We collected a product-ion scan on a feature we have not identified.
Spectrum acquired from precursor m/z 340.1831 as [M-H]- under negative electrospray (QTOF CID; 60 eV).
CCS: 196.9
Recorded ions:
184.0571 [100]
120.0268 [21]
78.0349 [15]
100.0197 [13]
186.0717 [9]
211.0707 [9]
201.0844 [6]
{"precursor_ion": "C20H23FN3O-", "formula": "C20H24FN3O", "groups": "amide; tertiary amine; benzene ring; pyridine; piperidine; aryl fluoride", "smiles": "CC1CCN(CC(=O)NC(c2ccncc2)c2ccc(F)cc2)CC1"}
